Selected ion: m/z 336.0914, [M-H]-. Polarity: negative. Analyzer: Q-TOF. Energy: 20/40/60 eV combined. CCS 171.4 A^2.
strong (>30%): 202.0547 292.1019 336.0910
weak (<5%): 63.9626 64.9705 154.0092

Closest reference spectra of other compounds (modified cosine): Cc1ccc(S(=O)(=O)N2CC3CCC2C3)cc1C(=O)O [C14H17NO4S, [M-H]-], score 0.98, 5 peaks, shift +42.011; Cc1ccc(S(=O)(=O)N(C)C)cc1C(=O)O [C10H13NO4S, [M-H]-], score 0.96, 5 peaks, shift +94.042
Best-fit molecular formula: C16H19NO5S
Losses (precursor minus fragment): CO2 (carbon dioxide) to 292.1019
Best-matching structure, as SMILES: Cc1ccc(S(=O)(=O)N2CC3C4CCC(O4)C3C2)cc1C(=O)O
